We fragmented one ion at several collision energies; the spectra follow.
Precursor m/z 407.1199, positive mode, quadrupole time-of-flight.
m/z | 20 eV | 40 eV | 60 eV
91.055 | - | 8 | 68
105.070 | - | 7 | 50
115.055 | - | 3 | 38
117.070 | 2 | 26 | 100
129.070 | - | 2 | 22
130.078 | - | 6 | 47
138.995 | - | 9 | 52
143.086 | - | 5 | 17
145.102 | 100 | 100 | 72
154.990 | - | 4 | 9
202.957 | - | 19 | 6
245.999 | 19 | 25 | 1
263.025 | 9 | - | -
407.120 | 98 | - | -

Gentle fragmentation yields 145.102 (C11H13+) as the main ion, while stronger fragmentation makes 117.070 (C9H9+) the main ion.
adduct: [M+H]+
formula: C20H23ClN2O3S
smiles: CN(C)S(=O)(=O)c1ccc(Cl)c(C(=O)NCC2CCCc3ccccc32)c1
